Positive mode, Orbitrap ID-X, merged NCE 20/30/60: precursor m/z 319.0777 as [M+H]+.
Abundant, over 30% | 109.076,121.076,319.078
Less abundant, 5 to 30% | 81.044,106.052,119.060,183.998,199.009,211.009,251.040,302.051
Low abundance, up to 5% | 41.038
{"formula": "C15H15ClN4S", "smiles": "Cc1ccc(Cl)c2sc(N3CC(Cn4ccnc4)C3)nc12"}
